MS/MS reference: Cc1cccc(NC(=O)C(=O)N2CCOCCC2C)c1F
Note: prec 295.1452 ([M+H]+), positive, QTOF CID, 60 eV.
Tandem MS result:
mass: 70.029, i: 100, ann: C3H4NO+
mass: 72.044, i: 9, ann: C3H6NO+
mass: 77.039, i: 47, ann: C6H5+
mass: 79.054, i: 7, ann: C6H7+
mass: 88.039, i: 91, ann: C3H6NO2+
mass: 97.046, i: 79, ann: C6H6F+
mass: 104.050, i: 58
mass: 106.066, i: 16
mass: 111.047, i: 16
mass: 124.057, i: 71, ann: C7H7FN+
mass: 126.072, i: 16, ann: C7H9FN+
CCS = 165.4
